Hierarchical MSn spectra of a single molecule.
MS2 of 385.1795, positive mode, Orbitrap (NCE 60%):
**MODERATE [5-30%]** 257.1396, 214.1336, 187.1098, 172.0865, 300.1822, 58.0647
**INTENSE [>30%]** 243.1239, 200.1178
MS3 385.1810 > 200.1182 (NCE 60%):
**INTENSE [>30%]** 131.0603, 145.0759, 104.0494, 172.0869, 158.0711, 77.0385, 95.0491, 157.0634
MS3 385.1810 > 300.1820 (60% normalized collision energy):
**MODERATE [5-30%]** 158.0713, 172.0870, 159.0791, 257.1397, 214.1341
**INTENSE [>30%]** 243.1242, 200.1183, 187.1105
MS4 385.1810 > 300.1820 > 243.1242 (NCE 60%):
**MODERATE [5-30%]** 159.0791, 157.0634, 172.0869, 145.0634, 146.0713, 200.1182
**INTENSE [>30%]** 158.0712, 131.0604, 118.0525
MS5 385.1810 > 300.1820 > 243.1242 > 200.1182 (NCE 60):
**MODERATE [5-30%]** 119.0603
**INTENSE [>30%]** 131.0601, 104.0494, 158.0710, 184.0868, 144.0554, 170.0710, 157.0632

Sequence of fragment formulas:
C19H25N6OS+ -(C7H11N3OS)-> C12H14N3+
C19H25N6OS+ -(C3H3NS)-> C16H22N5O+ -(C3H7N)-> C13H15N4O+ -(CHNO)-> C12H14N3+
adduct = [M+H]+
formula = C19H24N6OS
smiles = CN1CC(c2ccnc(N3CCCC3)n2)C2(C1)CN(C(=O)c1nccs1)C2
